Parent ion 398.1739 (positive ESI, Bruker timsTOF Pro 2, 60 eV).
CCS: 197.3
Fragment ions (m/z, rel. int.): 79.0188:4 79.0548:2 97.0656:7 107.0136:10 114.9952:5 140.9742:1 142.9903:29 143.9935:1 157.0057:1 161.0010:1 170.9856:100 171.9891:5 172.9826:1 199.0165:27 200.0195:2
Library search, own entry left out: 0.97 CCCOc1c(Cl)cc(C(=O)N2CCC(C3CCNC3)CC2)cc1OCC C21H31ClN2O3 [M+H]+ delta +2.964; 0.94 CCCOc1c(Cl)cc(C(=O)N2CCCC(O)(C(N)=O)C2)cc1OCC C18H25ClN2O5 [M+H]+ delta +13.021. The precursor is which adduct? [M+H]+. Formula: C20H28ClNO5. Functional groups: amide, benzene ring, morpholine, aryl chloride. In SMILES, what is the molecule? CCCOc1c(Cl)cc(C(=O)N2CCOC3(CCCOC3)C2)cc1OCC.
